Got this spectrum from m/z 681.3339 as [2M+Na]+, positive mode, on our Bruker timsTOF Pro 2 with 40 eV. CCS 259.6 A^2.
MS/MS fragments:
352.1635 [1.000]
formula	C18H23N3O3
